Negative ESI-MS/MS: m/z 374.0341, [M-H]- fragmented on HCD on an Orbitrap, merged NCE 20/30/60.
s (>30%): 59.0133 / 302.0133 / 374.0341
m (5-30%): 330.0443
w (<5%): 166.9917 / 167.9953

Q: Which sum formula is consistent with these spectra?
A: C19H15Cl2NO3
Q: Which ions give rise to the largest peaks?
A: 330.0443 C18H14Cl2NO-; 302.0133 C16H10Cl2NO-; 59.0133 C2H3O2-
Q: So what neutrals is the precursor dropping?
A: CO2 (carbon dioxide) to 330.0443
Q: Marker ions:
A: 59.0133 = acetate or sugar cross-ring ion
Q: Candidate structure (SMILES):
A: O=C(O)CCCc1nc(-c2ccc(Cl)c(Cl)c2)c(-c2ccccc2)o1
